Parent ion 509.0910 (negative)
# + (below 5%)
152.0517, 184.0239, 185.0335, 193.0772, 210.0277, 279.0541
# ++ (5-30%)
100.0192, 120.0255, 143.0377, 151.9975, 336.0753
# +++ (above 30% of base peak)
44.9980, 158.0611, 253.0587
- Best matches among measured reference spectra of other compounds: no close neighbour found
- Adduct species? [M+HCOO]-
- Neutral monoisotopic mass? 464.0930
- Molecular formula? C21H16F4N4O2S
- Major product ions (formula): 158.0611 C10H8NO-; 151.9975 C7H3FNS-; 120.0255 C7H3FN-; 100.0192 C7H2N-
- Superclass/class: Azolidines / Imidazolidines
- Title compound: Enzalutamide
- Predicted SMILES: C1(=S)N(c2ccc(C#N)c(C(F)(F)F)c2)C(=O)C(C)(C)N1c1ccc(C(=O)NC)c(F)c1
- Which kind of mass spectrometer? Orbitrap ID-X
- Collision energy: 60% (normalized)
